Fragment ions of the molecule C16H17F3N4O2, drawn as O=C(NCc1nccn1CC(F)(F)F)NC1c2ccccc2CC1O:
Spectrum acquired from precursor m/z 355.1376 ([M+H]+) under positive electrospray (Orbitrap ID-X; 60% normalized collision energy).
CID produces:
54.034 ... 3 <C3H4N+> | 105.070 ... 4 <C8H9+> | 133.065 ... 12 <C9H9O+> | 163.048 ... 100 <C6H6F3N2+>
